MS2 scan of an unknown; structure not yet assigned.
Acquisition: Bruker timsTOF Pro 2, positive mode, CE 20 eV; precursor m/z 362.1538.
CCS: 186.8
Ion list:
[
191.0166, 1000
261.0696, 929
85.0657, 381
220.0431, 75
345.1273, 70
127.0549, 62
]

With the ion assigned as [M+NH4]+, the free molecule has mass 362.1538 - 18.0338 = 344.1200.
formula_candidates=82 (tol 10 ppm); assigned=C18H20N2O3S; error=+1.5 ppm; rdbe=10
How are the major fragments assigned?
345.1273 C18H21N2O3S+, loss of ammonia from the adduct (H3N)
261.0696 C13H13N2O2S+, loss of C5H11NO
220.0431 C11H10NO2S+, loss of C7H14N2O
191.0166 C10H7O2S+, loss of C8H17N3O
85.0657 C5H9O+, loss of C13H15N3O2S
These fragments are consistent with N-(2-cyanoethyl)-N-(oxan-4-yl)naphthalene-2-sulfonamide, C18H20N2O3S (N#CCCN(C1CCOCC1)S(=O)(=O)c1ccc2ccccc2c1).
